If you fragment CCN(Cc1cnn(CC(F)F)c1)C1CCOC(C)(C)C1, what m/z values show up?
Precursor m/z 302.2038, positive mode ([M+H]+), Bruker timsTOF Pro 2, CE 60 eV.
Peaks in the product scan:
MID-SIZE PEAKS (5-30%): [81.0451 92.0324 93.0452 98.0405 105.0451 125.0514]
BIG PEAKS (>30%): [94.0529 145.0575]
Ion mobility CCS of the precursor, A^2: 171.3
